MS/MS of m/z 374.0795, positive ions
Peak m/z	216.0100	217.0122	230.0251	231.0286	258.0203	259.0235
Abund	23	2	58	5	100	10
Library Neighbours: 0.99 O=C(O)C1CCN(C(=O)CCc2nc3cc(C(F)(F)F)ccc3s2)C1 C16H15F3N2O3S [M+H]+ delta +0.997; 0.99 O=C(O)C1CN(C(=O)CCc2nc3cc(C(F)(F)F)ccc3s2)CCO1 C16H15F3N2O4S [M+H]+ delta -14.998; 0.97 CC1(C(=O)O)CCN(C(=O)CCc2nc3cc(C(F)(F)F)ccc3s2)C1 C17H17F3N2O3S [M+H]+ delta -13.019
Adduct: [M+H]+
Neutral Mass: 373.0708
Formula: C15H14F3N3O3S
Fragments: 258.0203 C11H7F3NOS+
Smiles: NC(=O)C1(O)CN(C(=O)CCc2nc3cc(C(F)(F)F)ccc3s2)C1
Instrument: Bruker timsTOF Pro 2
Collision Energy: 40 eV
